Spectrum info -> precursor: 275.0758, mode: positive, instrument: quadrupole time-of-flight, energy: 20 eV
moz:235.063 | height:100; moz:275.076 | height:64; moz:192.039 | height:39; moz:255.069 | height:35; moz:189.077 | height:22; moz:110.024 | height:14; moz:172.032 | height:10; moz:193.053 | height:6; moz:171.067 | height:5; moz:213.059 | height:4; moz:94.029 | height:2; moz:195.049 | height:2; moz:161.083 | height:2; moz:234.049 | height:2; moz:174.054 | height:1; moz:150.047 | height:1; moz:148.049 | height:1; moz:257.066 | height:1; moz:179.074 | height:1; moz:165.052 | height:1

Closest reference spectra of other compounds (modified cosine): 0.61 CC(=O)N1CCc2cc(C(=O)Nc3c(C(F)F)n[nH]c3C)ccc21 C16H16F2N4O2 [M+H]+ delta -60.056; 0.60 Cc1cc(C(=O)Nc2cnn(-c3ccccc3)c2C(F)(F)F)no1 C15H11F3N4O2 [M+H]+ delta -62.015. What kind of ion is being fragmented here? [M+H]+. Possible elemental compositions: C13H11FN4S (-1.2 ppm), C14H17Cl2F (-2.2 ppm), C10H9F3N4O2 (+2.8 ppm), C11H18Cl2F2O (-6.4 ppm), C6H16FN4O3PS (+7.5 ppm); 36 CHNOPSFCl formulas within 10 ppm. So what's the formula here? C10H9F3N4O2. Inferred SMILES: Cc1cc(C(=O)Nc2cn(C)nc2C(F)(F)F)no1.
